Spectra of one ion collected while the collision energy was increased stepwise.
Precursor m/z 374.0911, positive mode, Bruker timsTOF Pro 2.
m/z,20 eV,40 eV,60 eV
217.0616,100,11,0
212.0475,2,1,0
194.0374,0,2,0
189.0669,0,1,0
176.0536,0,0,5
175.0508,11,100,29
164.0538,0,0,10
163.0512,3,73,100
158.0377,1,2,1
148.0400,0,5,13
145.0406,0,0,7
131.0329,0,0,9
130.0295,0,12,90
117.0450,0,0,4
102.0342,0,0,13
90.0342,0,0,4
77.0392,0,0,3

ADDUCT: [M+H]+
FRAGMENTS: 217.0616 C11H9N2O3+, 175.0508 C9H7N2O2+, 148.0400 C8H6NO2+, 130.0295 C8H4NO+, 102.0342 C7H4N+
FORMULA: C18H16ClN3O4
SMILES: COc1ccc(Cl)cc1NC(=O)CCn1[nH]c(=O)c2ccccc2c1=O
